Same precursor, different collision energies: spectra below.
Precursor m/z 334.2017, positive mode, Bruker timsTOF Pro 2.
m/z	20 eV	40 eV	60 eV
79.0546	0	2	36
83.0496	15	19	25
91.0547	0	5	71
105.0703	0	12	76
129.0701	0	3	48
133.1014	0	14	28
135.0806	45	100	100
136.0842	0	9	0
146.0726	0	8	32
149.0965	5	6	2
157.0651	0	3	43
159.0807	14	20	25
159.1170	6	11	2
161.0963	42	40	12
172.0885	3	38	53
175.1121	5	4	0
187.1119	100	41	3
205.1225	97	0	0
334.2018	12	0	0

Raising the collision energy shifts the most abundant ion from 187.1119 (C13H15O+) to 135.0806 (C9H11O+).
1. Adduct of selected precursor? [M+H]+
2. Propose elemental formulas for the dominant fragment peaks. 205.1225 C13H17O2+; 187.1119 C13H15O+; 172.0885 C12H12O+; 161.0963 C11H13O+; 159.1170 C12H15+; 159.0807 C11H11O+; 157.0651 C11H9O+; 146.0726 C10H10O+
3. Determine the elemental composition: C19H27NO4
4. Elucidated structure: Cc1ccc(CNC(=O)C2CCOCC2)c(OCC2CCOC2)c1
